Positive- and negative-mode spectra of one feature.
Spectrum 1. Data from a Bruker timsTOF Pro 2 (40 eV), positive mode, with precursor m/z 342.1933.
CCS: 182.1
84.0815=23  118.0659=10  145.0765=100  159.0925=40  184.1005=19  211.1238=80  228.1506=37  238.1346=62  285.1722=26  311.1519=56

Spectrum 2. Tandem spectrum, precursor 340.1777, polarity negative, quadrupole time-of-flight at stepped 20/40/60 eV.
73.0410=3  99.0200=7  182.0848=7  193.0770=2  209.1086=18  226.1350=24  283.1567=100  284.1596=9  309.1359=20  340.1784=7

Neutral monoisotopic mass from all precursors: 341.1860 from 342.1933 as [M+H]+; 341.1850 from 340.1777 as [M-H]-.
Q: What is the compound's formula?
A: C18H23N5O2
Q: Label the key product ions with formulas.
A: from the [M-H]- precursor, 309.1359 C17H17N4O2-, 283.1567 C16H19N4O-, 226.1350 C14H16N3-, 209.1086 C14H13N2-, 99.0200 C3H3N2O2-
Q: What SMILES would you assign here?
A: CNC(=O)NCC(=O)N1CCCCC1c1nc(-c2ccccc2)c[nH]1
